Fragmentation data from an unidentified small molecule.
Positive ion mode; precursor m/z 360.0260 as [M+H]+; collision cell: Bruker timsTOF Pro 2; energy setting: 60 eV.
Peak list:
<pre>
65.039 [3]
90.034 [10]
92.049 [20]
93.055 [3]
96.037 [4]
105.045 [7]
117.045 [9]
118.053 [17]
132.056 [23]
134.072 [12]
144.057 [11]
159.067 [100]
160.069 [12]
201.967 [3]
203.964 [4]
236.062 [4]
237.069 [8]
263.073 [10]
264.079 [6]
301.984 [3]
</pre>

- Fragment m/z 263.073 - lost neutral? BrH4N
- What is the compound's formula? C15H11BrFN5
- Functional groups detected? guanidine; benzene ring; imidazole; aryl fluoride; aryl bromide
- Structure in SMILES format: NC1=Nc2nc3ccccc3n2C(c2ccc(F)c(Br)c2)N1
